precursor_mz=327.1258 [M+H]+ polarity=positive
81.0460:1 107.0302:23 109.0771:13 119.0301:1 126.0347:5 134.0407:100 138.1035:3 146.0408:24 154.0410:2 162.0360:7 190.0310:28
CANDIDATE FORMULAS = C17H15FN4O2 (+1.9 ppm), C13H20F2O7 (+2.5 ppm), C13H24Cl2N2O3 (+6.5 ppm), C20H22S2 (+6.8 ppm), C12H13F3N8 (-9.2 ppm); 55 CHNOPSFCl formulas within 10 ppm
FORMULA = C17H15FN4O2
FRAGMENTS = 190.0310 C10H5FNO2+, 162.0360 C9H5FNO+, 146.0408 C9H5FN+, 134.0407 C8H5FN+
SMILES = O=C(c1cc2cc(F)ccc2nc1O)N1CCC(c2ncc[nH]2)C1
INSTRUMENT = Bruker timsTOF Pro 2
COLLISION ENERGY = 60 eV
CCS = 175.1
